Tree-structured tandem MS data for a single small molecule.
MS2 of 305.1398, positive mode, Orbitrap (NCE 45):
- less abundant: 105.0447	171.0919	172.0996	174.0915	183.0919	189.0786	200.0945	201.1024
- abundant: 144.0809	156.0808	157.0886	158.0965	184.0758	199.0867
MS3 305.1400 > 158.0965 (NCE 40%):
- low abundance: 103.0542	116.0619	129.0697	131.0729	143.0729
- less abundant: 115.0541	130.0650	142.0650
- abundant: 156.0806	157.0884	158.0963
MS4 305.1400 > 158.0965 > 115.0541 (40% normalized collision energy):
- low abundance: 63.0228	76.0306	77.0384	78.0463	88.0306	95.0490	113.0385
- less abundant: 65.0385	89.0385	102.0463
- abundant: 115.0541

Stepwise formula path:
C18H17N4O+ -(C7H5N3O)-> C11H12N+ -(C2H5N)-> C9H7+
Q: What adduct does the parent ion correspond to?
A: [M+H]+
Q: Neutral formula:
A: C18H16N4O
Q: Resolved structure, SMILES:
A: Cc1ccc2nc(C)c(C(=O)NN=Cc3cccnc3)cc2c1
